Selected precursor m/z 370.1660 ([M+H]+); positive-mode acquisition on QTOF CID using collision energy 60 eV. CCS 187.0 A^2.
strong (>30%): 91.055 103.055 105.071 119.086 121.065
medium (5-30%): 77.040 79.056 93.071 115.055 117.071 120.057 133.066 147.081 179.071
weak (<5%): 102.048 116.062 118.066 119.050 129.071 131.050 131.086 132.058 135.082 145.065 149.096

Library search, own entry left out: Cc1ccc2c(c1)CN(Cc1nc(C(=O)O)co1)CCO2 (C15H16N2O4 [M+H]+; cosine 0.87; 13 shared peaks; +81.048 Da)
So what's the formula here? C21H23NO5
Q: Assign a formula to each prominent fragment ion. 147.081 C10H11O+, 121.065 C8H9O+, 119.086 C9H11+, 105.071 C8H9+, 103.055 C8H7+, 93.071 C7H9+, 91.055 C7H7+, 77.040 C6H5+
Indicative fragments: 91.055 = benzyl/tropylium, 77.040 = phenyl
What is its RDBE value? 11
Functional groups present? carboxylic acid, amide, benzene ring
Give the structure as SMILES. Cc1cc2c(cc1C)OC(C(=O)NCCc1ccc(OCC(=O)O)cc1)C2
Exam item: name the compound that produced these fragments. 2-(4-{2-[(5,6-dimethyl-2,3-dihydro-1-benzofuran-2-yl)formamido]ethyl}phenoxy)acetic acid
